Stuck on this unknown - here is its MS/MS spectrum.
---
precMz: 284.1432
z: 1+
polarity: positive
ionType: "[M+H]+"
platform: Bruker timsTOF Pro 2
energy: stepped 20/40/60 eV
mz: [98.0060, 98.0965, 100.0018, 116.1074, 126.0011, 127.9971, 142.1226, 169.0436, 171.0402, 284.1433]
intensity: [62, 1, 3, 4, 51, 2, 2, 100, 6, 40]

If [M+H]+ is correct, the neutral compound is 284.1432 - 1.0073 = 283.1359 Da.
Note: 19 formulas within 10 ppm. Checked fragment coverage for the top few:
C13H21N3O2S +1.7 ppm, 95%
C12H23ClFNO3 +3.1 ppm, 47%
C11H23FNO4P +3.7 ppm, 47%
C8H22ClN7S +4.7 ppm, 66%
Note: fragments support C13H21N3O2S best. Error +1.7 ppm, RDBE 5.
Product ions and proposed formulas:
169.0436 C7H9N2OS+, loss of C6H13NO
126.0011 C5H4NOS+, loss of C8H18N2O
116.1074 C6H14NO+, loss of C7H8N2OS
98.0060 C4H4NS+, loss of C9H18N2O2
Interpreted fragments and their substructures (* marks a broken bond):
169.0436 *CCNC(=O)c1cnc(C)s1
126.0011 *C(=O)c1cnc(C)s1
116.1074 *N1CC(C)OC(C)C1
98.0060 *c1cnc(C)s1
Output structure C1C(C)OC(C)CN1CCNC(=O)c1cnc(C)s1, formula C13H21N3O2S.
